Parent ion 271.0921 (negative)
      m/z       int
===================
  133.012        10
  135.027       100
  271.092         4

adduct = [M-H]-
formula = C15H16N2OS
fragments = 135.027 C8H7S-; 133.012 C8H5S-
smiles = C1Sc2ccccc2C1C(=O)NCCn1cccc1
instrument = Bruker timsTOF Pro 2
collision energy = 20/40/60 eV combined
ccs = 166.2
